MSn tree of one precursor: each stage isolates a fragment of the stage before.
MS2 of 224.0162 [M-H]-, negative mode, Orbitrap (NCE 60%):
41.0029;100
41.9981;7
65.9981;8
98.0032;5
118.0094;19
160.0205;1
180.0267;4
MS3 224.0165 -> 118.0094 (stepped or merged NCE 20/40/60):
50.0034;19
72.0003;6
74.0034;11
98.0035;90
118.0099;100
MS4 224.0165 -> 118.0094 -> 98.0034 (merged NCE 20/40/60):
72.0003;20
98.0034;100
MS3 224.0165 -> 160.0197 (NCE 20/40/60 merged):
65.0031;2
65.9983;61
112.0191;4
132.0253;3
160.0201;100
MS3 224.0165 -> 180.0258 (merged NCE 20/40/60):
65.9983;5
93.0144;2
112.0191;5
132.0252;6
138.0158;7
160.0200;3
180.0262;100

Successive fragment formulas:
C10H4F2NO3- -(CHFO2)-> C9H3FNO-
C10H4F2NO3- -(CO2)-> C9H4F2NO-
1. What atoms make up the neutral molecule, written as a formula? C10H5F2NO3
2. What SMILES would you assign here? O=C(O)c1cc(-c2cc(F)ccc2F)no1
